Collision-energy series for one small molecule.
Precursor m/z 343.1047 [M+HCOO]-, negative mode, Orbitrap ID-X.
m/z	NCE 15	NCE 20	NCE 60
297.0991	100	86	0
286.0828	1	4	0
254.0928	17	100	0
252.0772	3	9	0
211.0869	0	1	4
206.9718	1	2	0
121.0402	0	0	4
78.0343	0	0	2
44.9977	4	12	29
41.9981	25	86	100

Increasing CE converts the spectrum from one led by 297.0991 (C15H13N4O3-) to one led by 41.9981 (CNO-).
Base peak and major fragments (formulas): 297.0991 C15H13N4O3-, 254.0928 C14H12N3O2-, 41.9981 CNO-. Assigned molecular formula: C15H14N4O3. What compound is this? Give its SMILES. NC(=O)c1cccc(C(=O)NC(C(N)=O)c2ccccc2)n1. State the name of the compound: N2-[carbamoyl(phenyl)methyl]pyridine-2,6-dicarboxamide.
